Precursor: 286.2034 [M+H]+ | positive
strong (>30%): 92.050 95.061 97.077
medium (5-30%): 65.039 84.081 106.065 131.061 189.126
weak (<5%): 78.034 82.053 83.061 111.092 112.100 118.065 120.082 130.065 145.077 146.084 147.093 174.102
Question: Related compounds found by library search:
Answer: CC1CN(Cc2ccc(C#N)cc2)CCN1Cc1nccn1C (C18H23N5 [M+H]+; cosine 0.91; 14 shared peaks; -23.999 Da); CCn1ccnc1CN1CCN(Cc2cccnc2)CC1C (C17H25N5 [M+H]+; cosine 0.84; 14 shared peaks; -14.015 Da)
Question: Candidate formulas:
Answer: C13H24FN5O (-1.3 ppm), C16H23N5 (+2.7 ppm), C15H28ClN3 (-3.7 ppm), C15H27NO4 (+7.4 ppm), C13H27N5S (-9.1 ppm); 6 CHNOPSFCl formulas within 10 ppm
Question: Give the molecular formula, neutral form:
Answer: C16H23N5
Question: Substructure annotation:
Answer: tertiary amine; pyridine; piperazine; imidazole
Question: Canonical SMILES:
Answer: CC1CN(Cc2cccnc2)CCN1Cc1nccn1C
Question: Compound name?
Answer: 2-methyl-1-[(1-methyl-1H-imidazol-2-yl)methyl]-4-[(pyridin-3-yl)methyl]piperazine
Question: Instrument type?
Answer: Bruker timsTOF Pro 2
Question: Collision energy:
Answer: 60 eV
Question: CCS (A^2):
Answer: 166.3
